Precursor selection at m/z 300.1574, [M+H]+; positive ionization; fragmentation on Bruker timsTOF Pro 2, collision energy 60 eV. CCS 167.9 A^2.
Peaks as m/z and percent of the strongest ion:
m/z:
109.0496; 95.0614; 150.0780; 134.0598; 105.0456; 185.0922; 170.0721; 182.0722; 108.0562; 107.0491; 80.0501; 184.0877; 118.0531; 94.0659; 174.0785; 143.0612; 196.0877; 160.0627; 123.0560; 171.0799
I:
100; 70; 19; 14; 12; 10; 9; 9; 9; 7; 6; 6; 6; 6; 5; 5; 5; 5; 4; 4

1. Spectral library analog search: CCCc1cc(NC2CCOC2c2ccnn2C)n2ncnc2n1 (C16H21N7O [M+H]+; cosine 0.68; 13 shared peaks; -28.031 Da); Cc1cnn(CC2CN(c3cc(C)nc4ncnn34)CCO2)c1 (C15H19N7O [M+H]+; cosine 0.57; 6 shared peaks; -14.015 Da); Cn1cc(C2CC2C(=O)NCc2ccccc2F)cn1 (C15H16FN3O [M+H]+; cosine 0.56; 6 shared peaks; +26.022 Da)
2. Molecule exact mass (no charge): 299.1495
3. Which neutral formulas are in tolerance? C14H17N7O (+2.2 ppm), C19H19F2N (+5.2 ppm), C9H17F4N7 (+6.6 ppm), C11H23F2N3O2S (+7.4 ppm), C16H26ClNS (+8.9 ppm); 28 CHNOPSFCl formulas within 10 ppm
4. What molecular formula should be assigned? C14H17N7O
5. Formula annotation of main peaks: 174.0785 C8H8N5+; 150.0780 C6H8N5+; 134.0598 C8H8NO+; 118.0531 C7H6N2+; 108.0562 C5H6N3+; 105.0456 C6H5N2+; 95.0614 C5H7N2+; 80.0501 C5H6N+
6. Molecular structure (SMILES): Cc1cc(NC2CCOC2c2ccnn2C)n2ncnc2n1
